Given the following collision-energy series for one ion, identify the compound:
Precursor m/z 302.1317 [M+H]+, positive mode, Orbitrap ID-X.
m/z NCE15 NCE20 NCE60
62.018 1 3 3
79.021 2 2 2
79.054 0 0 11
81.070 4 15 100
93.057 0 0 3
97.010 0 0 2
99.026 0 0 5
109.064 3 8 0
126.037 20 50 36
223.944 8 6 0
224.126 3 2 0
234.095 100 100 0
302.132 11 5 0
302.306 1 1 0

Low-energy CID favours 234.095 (C13H16NOS+), whereas high-energy CID favours 81.070 (C6H9+).
- Fragmentation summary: 234.095 C13H16NOS+, 126.037 C6H8NS+, 81.070 C6H9+, 79.054 C6H7+
- what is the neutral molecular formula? C16H19N3OS
- Best-matching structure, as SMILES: O=C(NCC(c1ccsc1)n1cccn1)C1CC=CCC1
